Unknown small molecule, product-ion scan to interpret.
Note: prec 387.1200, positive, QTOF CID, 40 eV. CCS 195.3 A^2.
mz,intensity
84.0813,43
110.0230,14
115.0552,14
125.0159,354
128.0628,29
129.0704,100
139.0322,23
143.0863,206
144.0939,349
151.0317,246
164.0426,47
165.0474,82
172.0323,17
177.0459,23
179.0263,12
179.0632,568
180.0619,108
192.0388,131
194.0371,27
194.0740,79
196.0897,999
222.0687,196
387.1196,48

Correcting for [M+H]+, the parent compound comes out at 387.1200 - 1.0073 = 386.1127 Da.
Taking C17H18ClF3N4O from the 159 candidates at 10 ppm (+1.6 ppm error, RDBE 9).
The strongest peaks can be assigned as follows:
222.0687 C12H13ClNO+, loss of C5H6F3N3
164.0426 C5H5F3N3+, loss of C12H14ClNO
129.0704 C10H9+, loss of C7H10ClF3N4O
84.0813 C5H10N+, loss of C12H9ClF3N3O; tetrahydropyridinium (piperidine type)
The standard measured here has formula C17H18ClF3N4O and structure O=C(Nc1cnn(CC(F)(F)F)c1)N1CCC(c2cccc(Cl)c2)CC1.
